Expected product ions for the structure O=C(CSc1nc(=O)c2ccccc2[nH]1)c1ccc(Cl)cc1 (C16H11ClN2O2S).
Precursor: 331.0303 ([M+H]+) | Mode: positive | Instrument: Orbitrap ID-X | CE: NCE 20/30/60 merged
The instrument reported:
s (>30%): m/z 125.0149 [C7H6Cl+],138.9941 [C7H4ClO+],313.0196 [C16H10ClN2OS+],331.0301 [C16H12ClN2O2S+]
m (5-30%): m/z 129.0099,145.0393 [C8H5N2O+],150.0107
w (<5%): m/z 89.0382 [C7H5+],120.0440,153.0097 [C8H6ClO+],162.0007 [C8H4NOS+]
